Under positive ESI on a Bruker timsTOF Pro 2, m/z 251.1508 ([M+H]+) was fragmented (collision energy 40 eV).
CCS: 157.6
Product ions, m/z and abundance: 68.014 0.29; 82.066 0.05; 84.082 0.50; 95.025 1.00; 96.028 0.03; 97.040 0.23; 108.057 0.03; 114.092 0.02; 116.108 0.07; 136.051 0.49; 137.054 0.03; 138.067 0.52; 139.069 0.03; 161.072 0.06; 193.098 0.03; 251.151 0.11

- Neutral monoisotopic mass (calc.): 250.1430
- PRECURSOR_FORMULA: C12H19N4O2+
- For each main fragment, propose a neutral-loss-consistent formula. 138.067 C6H8N3O+, 136.051 C6H6N3O+, 116.108 C6H14NO+, 84.082 C5H10N+, 68.014 C3H2NO+
- m/z 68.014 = C3H2NO+
- Proposed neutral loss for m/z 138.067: C6H11NO
- Diagnostic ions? 84.082 = tetrahydropyridinium (piperidine type)
- Formula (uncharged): C12H18N4O2
- Number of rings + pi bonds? 6
- Which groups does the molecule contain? amide, methoxy, aniline nitrogen, piperidine, pyrimidine
- Translate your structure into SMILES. COC1CCCN(C(=O)c2cnc(C)nc2N)C1
